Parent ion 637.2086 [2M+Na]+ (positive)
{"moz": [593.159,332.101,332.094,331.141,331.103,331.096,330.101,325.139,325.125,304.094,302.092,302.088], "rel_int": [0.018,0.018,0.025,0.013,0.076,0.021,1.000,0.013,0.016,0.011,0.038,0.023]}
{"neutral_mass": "307.1103", "formula": "C13H17N5O2S", "instrument": "Bruker timsTOF Pro 2", "collision_energy": "20 eV", "ccs": "244.3"}
